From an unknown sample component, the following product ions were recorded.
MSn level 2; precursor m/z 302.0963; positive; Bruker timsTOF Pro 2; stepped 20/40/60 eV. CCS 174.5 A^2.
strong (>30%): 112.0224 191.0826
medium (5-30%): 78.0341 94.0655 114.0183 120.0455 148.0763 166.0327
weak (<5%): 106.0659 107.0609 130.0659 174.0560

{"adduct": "[M+H]+", "formula": "C15H15N3O2S", "smiles": "NC(=O)c1ccc(NC(=O)CCSc2ccccn2)cc1"}
